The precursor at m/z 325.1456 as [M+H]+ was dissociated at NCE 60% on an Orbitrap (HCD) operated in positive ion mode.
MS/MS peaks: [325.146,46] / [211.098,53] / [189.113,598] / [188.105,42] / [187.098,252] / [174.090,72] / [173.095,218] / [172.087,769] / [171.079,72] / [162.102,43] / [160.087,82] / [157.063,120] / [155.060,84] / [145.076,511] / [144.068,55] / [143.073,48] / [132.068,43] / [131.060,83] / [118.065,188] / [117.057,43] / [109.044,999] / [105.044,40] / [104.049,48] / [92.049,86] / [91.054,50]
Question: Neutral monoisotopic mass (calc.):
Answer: 324.1386
Question: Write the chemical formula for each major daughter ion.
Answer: 189.113 C10H13N4+, 172.087 C10H10N3+, 109.044 C7H6F+
Question: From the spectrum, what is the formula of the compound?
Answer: C18H17FN4O
Question: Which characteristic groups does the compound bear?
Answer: amide; benzene ring; pyridine; pyrazole; aryl fluoride
Question: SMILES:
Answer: c1cnn(C)c1-c1cncc(CNC(=O)Cc2ccc(F)cc2)c1
